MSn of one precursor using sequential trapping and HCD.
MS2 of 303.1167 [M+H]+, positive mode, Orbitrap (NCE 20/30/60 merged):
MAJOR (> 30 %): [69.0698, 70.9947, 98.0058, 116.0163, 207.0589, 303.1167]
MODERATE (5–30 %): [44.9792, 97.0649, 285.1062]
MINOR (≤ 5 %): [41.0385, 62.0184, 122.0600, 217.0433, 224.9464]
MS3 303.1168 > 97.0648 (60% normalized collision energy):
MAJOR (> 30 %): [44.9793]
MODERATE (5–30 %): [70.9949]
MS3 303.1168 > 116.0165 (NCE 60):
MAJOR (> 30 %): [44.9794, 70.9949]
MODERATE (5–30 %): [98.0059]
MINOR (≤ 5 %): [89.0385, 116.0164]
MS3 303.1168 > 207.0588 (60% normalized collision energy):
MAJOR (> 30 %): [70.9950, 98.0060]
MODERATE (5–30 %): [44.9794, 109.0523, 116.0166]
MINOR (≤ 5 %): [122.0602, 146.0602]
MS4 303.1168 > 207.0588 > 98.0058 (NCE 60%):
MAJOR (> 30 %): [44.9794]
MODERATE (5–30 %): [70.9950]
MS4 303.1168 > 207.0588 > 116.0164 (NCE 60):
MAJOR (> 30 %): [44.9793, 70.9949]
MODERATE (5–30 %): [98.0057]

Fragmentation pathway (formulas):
C16H19N2O2S+ -(C10H10N2OS)-> C6H9O+
C16H19N2O2S+ -(C12H13NO)-> C4H6NOS+
C16H19N2O2S+ -(C6H8O)-> C10H11N2OS+ -(C6H7NO)-> C4H4NS+
C16H19N2O2S+ -(C6H8O)-> C10H11N2OS+ -(C6H5N)-> C4H6NOS+
What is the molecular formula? C16H18N2O2S
Putative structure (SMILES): O(Cc1cscn1)c1cccc(NC(=O)C2CCCC2)c1
